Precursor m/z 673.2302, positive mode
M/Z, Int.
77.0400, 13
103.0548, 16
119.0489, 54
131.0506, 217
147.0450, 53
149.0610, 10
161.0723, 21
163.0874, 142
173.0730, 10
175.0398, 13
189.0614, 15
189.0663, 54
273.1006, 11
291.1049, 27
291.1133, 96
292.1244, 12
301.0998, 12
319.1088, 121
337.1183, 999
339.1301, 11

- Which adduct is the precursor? [2M+H]+
- Predicted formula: C19H16N2O4
- Groups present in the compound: lactone, amide, lactam, benzene ring
- Putative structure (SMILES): O=C1CCc2cc(NC(=O)C3Cc4ccccc4C(=O)O3)ccc2N1
- Which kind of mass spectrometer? Bruker timsTOF Pro 2
- Collision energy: stepped 20/40/60 eV
- Collision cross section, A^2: 279.3
